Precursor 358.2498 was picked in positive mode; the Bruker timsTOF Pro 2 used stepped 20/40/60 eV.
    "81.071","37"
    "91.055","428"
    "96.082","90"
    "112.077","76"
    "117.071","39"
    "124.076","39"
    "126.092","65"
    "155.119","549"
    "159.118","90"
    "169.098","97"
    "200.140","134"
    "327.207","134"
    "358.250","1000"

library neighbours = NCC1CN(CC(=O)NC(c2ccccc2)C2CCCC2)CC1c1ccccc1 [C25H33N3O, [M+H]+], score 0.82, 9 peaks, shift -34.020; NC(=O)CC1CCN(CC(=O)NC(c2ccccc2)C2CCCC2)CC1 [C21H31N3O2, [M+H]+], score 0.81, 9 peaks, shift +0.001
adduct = [M+H]+
formula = C21H31N3O2
fragments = 327.207 C20H27N2O2+, 200.140 C9H18N3O2+, 169.098 C8H13N2O2+, 159.118 C12H15+, 155.119 C8H15N2O+, 112.077 C6H10NO+, 96.082 C6H10N+, 91.055 C7H7+
groups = amide; tertiary amine; benzene ring; piperidine
smiles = CNC(=O)C1CCN(CC(=O)NC(c2ccccc2)C2CCCC2)CC1
name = 1-({[cyclopentyl(phenyl)methyl]carbamoyl}methyl)-N-methylpiperidine-4-carboxamide
